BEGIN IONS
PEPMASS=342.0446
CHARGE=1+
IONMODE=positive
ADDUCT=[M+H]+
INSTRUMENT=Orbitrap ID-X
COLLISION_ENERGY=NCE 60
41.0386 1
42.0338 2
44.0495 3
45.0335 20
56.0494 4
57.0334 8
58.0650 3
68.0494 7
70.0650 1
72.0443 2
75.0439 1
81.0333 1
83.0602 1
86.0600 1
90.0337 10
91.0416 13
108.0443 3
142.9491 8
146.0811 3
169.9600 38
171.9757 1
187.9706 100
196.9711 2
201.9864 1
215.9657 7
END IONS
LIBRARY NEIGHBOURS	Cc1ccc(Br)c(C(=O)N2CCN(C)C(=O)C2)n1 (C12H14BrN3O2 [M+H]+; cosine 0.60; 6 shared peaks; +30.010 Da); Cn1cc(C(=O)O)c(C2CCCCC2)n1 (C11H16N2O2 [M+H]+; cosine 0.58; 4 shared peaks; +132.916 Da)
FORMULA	C13H16BrN3O3
FRAGMENTS	169.9600 C6H5BrN+; 91.0416 C6H5N+; 90.0337 C6H4N+; 57.0334 C3H5O+; 45.0335 C2H5O+
SMILES	COCC(=O)NC1CN(C(=O)c2nc(C)ccc2Br)C1
